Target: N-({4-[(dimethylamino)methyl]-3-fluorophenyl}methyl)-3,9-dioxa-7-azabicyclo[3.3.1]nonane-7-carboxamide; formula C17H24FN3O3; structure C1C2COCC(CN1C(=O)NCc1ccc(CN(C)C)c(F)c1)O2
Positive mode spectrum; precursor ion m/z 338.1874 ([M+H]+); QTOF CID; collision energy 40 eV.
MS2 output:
Tall [over 30%] at m/z 130.087.
Medium [5 to 30%] at m/z 156.066, 128.071.
Short [up to 5%] at m/z 164.051.
Ion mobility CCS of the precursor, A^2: 179.9
